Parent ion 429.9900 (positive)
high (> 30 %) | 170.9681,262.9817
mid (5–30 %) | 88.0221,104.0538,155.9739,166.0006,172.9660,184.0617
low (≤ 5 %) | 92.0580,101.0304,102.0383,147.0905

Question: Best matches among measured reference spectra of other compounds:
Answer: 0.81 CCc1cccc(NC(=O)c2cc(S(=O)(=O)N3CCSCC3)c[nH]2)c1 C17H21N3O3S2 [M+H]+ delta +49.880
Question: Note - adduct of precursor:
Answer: [M+H]+
Question: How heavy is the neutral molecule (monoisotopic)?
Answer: 428.9816
Question: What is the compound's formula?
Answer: C15H16BrN3O3S2
Question: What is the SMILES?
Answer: O=C(Nc1ccc(Br)cc1)c1cc(S(=O)(=O)N2CCSCC2)c[nH]1
Question: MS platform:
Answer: Bruker timsTOF Pro 2
Question: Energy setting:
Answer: 40 eV
Question: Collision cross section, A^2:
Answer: 203.1
